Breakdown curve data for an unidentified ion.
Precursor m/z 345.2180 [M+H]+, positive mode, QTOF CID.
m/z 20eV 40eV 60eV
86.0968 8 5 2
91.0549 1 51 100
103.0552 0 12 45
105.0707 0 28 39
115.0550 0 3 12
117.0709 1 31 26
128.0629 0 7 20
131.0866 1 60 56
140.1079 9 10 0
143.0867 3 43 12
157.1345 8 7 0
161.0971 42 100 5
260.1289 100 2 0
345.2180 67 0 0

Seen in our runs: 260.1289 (C15H18NO3+) tops the low-energy scan, 91.0549 (C7H7+) tops the high-energy scan.
Q: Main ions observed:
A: 260.1289 C15H18NO3+; 161.0971 C11H13O+; 143.0867 C11H11+; 140.1079 C8H14NO+; 131.0866 C10H11+; 128.0629 C10H8+; 117.0709 C9H9+; 115.0550 C9H7+
Q: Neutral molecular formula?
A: C20H28N2O3
Q: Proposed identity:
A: N-cyclopentyl-3-[(4-phenyloxan-4-yl)formamido]propanamide
Q: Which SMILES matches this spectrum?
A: O=C(CCNC(=O)C1(c2ccccc2)CCOCC1)NC1CCCC1
